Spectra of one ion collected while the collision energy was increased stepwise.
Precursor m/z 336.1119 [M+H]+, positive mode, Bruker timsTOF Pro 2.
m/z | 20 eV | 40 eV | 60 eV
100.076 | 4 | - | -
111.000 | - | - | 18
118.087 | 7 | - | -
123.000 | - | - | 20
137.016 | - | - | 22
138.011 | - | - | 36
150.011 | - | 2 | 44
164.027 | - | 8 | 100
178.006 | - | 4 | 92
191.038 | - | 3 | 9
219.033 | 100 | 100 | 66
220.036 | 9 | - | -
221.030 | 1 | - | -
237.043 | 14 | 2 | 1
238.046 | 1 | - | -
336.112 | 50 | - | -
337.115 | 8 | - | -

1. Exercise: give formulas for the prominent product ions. 219.033 C11H8ClN2O+, 111.000 C6H4Cl+
2. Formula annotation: C16H18ClN3O3
3. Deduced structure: Cc1[nH]c(-c2cccc(Cl)c2)nc1C(=O)N(C)C1COCC1O
4. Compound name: 2-(3-chlorophenyl)-N-[(3R,4S)-4-hydroxyoxolan-3-yl]-N,5-dimethyl-1H-imidazole-4-carboxamide
